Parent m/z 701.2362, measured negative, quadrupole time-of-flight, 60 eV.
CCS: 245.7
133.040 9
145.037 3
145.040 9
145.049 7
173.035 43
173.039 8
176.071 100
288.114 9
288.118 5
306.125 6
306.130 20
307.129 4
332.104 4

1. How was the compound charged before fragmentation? [2M-H]-
2. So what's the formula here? C19H17N3O4
3. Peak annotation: 288.114 C18H14N3O-; 176.071 C10H10NO2-; 173.035 C9H5N2O2-; 145.040 C8H5N2O-; 133.040 C7H5N2O-
4. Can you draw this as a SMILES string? O=C(O)C1Cc2ccccc2CN1C(=O)Cn1c(=O)[nH]c2ccccc21
